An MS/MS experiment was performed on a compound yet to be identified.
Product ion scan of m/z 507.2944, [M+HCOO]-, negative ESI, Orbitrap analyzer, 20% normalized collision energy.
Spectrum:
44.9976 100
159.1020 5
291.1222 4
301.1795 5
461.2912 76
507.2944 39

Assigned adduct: [M+HCOO]-. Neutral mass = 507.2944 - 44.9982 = 462.2962 Da.
formula_candidates=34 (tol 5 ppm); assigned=C27H42O6; error=-4.2 ppm; rdbe=7
Going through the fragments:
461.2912 C27H41O6-, loss of formic acid from the adduct (CH2O2)
301.1795 C19H25O3-, loss of C9H18O5
159.1020 C8H15O3-, loss of C20H28O5
Putative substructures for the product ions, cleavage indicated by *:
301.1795 *C1CC=C2C3=C(CCC21C)C1(C)CC(O)C(O)CC1C(=O)C3
159.1020 *C(C)(O)C(O)CCC(C)(C)O
State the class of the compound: Steroids and steroid derivatives
Best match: Podecdysone B (C27H42O6), SMILES CC(C)(O)CCC(O)C(C)(O)C1CC=C2C3=C(CCC21C)C1(C)CC(O)C(O)CC1C(=O)C3
